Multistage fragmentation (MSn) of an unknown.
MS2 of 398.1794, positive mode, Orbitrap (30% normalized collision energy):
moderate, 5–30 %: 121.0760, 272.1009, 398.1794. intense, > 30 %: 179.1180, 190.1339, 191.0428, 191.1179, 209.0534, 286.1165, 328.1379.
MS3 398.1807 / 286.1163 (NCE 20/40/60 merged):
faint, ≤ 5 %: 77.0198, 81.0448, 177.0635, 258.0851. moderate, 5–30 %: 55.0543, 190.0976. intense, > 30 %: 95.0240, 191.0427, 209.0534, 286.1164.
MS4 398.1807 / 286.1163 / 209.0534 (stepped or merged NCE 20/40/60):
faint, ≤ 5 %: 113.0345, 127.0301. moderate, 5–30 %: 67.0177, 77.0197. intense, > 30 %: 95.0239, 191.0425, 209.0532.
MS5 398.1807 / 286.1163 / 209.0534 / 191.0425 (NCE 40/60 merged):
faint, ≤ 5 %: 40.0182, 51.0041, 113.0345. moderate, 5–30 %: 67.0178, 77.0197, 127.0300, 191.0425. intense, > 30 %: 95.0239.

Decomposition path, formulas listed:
C18H23F3N5O2+, minus C5H8N2O gives C13H15F3N3O+
What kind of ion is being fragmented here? [M+H]+. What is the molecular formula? C18H22F3N5O2. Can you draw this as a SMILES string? CC(C)c1nnc(C23CCC2CCN3C(=O)c2ccn(CCC(F)(F)F)n2)o1.
